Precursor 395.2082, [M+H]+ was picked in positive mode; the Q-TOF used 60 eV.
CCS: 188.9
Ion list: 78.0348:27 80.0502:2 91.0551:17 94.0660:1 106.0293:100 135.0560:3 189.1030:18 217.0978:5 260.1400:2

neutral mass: 394.2005
formula: C22H26N4O3
smiles: CC(NC(=O)C1CCCN(C(=O)c2ccncc2)C1)C(=O)NCc1ccccc1
